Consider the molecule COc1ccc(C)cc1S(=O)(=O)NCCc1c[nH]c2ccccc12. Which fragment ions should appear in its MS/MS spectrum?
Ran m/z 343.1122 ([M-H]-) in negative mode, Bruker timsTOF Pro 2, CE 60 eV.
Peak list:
low, below 5%: 168.0130 [C7H6NO2S-] 63.9651 200.0518 106.0672. mid, 5-30%: 79.9818 [H2NO2S-] 200.0394 [C8H10NO3S-]. high, above 30% of base peak: 121.0535 77.9660 [NO2S-] 78.9739 [HNO2S-].
Ion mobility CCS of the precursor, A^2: 173.9
